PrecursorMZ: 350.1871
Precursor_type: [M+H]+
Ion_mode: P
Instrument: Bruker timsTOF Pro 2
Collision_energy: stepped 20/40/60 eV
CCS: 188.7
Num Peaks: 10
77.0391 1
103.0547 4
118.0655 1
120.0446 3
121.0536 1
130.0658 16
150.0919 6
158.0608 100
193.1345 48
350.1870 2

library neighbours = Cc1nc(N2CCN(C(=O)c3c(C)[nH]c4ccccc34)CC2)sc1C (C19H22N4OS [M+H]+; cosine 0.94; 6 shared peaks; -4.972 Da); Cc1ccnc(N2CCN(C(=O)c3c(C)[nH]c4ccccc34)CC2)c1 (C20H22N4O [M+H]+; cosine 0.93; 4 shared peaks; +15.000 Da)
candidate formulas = C21H23N3O2 (+2.3 ppm), C13H27N5O4S (+4.1 ppm), C16H21F2N7 (-8.1 ppm); 39 CHNOPSFCl formulas within 10 ppm
formula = C21H23N3O2
fragments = 193.1345 C11H17N2O+; 158.0608 C10H8NO+; 150.0919 C9H12NO+; 130.0658 C9H8N+; 103.0547 C8H7+
diagnostic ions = 130.0658 = indolylmethyl (quinolinium)
groups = amide, methoxy, aniline nitrogen, benzene ring, indole, piperazine
smiles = COc1ccccc1N1CCN(C(=O)c2c(C)[nH]c3ccccc23)CC1
